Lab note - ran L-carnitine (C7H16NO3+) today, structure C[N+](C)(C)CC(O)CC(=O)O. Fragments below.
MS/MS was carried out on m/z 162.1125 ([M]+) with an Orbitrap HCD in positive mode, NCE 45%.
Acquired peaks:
m/z 43.018: 90 <C2H3O+> | m/z 57.033: 30 <C3H5O+> | m/z 59.073: 10 <C3H9N+> | m/z 60.081: 100 <C3H10N+> | m/z 85.028: 84 <C4H5O2+> | m/z 102.091: 53 <C5H12NO+> | m/z 103.039: 66 <C4H7O3+> | m/z 162.113: 10 <C7H16NO3+>
